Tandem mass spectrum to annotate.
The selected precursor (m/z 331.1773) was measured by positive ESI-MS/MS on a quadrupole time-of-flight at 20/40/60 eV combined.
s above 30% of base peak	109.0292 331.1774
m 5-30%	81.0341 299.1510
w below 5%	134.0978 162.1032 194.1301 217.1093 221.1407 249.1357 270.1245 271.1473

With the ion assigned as [M+H]+, the free molecule has mass 331.1773 - 1.0073 = 330.1700.
Tolerance 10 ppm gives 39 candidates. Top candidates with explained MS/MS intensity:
C10H22N10OS +0.4 ppm, 99%
C15H27N2O4P -2.5 ppm, 100%
C17H22N4O3 +2.5 ppm, 100%
C16H27ClN2O3 -3.0 ppm, 100%
Rather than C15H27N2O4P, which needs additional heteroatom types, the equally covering C17H22N4O3 is selected (+2.5 ppm, RDBE 9).
Can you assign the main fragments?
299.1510 C16H19N4O2+, loss of methanol (CH4O)
109.0292 C6H5O2+, loss of C11H18N4O
81.0341 C5H5O+, loss of C12H18N4O2
Substructures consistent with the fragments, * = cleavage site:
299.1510 *Cc1n[nH]c(C2CN(C(=O)c3coc(C)c3)CC2C2CC2)n1
109.0292 *C(=O)c1coc(C)c1
81.0341 *c1coc(C)c1
Matched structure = 5-[(3R,4R)-4-cyclopropyl-1-(5-methylfuran-3-carbonyl)pyrrolidin-3-yl]-3-(methoxymethyl)-1H-1,2,4-triazole, C17H22N4O3, COCc1n[nH]c(C2CN(C(=O)c3coc(C)c3)CC2C2CC2)n1
